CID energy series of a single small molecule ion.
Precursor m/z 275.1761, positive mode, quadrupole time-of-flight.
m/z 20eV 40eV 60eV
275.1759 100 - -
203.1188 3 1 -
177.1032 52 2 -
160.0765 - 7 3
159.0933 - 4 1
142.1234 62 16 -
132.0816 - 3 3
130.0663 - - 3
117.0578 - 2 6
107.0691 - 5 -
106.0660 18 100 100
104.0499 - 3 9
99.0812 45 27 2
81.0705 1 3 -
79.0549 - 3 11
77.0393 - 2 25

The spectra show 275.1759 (C16H23N2O2+) as the strongest signal at low energy, with 106.0660 (C7H8N+) taking its place at high energy.
Q: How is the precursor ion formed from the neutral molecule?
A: [M+H]+
Q: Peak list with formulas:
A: 177.1032 C10H13N2O+, 142.1234 C8H16NO+, 106.0660 C7H8N+, 99.0812 C6H11O+, 79.0549 C6H7+, 77.0393 C6H5+
Q: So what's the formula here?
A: C16H22N2O2
Q: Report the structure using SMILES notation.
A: CC(NC1CCN(c2ccccc2)C1=O)C1CCCO1
